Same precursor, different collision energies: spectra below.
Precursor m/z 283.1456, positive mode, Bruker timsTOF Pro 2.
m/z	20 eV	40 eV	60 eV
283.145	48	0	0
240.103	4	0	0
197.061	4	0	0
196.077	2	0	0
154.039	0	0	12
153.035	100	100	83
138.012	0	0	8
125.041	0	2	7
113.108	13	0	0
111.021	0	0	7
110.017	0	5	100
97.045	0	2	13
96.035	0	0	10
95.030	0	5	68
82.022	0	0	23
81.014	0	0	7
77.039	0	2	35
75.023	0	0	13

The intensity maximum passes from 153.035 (C8H6FO2+) at low energy to 110.017 (C6H3FO+) at high energy.
Q: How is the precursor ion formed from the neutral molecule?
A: [M+H]+
Q: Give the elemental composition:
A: C14H19FN2O3
Q: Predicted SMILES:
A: COc1ccc(C(=O)N2CCN(CCO)CC2)c(F)c1
